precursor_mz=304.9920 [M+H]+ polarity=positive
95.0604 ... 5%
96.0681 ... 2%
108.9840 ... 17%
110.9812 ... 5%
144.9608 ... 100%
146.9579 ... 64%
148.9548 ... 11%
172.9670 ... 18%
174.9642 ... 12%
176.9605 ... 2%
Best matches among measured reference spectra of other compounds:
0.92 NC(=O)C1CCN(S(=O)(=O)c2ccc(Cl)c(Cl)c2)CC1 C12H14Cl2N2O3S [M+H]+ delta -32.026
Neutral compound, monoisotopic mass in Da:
303.9840
Formula:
C11H10Cl2N2O2S
Determine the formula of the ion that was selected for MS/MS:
C11H11Cl2N2O2S+
What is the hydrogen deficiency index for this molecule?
7
Structural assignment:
n1(S(=O)(=O)c2ccc(Cl)c(Cl)c2)nc(C)cc1C
Instrument:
Bruker timsTOF Pro 2
Collision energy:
40 eV
Collision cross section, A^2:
160.5
